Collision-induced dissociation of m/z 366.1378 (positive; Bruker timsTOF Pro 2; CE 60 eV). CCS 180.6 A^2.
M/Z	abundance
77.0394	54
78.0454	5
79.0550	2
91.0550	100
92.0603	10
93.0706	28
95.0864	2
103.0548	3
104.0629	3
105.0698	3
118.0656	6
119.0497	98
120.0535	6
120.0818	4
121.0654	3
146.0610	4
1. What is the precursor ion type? [M+H]+
2. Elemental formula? C18H23NO5S
3. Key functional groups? carboxylic acid; amide; benzene ring
4. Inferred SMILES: CS(=O)(=O)Cc1ccccc1CNC(=O)C1(C(=O)O)CC2(CCC2)C1
5. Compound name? 2-({[2-(methanesulfonylmethyl)phenyl]methyl}carbamoyl)spiro[3.3]heptane-2-carboxylic acid
